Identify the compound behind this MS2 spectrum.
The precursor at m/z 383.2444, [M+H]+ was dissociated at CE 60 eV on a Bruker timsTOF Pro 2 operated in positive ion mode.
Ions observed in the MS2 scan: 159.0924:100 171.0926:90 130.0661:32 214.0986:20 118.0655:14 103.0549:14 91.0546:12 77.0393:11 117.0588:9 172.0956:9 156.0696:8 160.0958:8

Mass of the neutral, [M+H]+ basis: 383.2444 - 1.0073 = 382.2371 Da
43 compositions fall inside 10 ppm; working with C22H30N4O2 (+0.6 ppm; RDBE 10).
Assign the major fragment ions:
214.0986 C12H12N3O+, loss of C10H19NO
171.0926 C11H11N2+, loss of C11H20N2O2
159.0924 C10H11N2+, loss of C12H20N2O2
118.0655 C8H8N+, loss of C14H23N3O2
117.0588 C8H7N+, loss of C14H24N3O2
91.0546 C7H7+, loss of C15H24N4O2
77.0393 C6H5+, loss of C16H26N4O2; phenyl
These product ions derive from C(=O)(NCc1cn(-c2ccccc2)nc1C)N1CCCC(C2CCCCO2)C1, molecular formula C22H30N4O2.
